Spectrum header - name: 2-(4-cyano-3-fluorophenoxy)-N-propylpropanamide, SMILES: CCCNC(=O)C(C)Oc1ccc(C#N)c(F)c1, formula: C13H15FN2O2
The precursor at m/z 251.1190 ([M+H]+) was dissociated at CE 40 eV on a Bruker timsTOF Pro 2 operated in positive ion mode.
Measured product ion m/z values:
strong (>30%): 86.060 [C4H8NO+] 86.096 [C5H12N+] 100.076 [C5H10NO+] 120.026 [C7H3FN+] 146.040 [C9H5FN+]
medium (5-30%): 72.044 [C3H6NO+] 74.060 [C3H8NO+] 89.038 100.019 [C7H2N+] 109.045 [C7H6F+] 114.091 [C6H12NO+] 115.099 [C6H13NO+] 116.050 126.035 134.040 [C8H5FN+] 135.049 [C8H6FN+] 136.057 [C8H7FN+] 137.040 [C8H6FO+] 148.033 [C9H5FO+] 164.052 [C9H7FNO+]
CCS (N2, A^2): 164.5
